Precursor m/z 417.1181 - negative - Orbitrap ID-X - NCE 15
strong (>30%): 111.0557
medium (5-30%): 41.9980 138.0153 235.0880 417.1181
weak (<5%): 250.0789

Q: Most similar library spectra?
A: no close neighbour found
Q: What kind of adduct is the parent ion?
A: [M-H]-
Q: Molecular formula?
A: C20H17F3N4O3
Q: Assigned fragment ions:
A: 41.9980 CNO-
Q: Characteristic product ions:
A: 41.9980 = cyanate
Q: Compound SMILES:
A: COc1ccc(NC(=O)N2CCCC2c2nc(-c3ccc(F)cc3F)no2)cc1F
Q: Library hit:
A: 2-[3-(2,4-difluorophenyl)-1,2,4-oxadiazol-5-yl]-N-(3-fluoro-4-methoxyphenyl)pyrrolidine-1-carboxamide
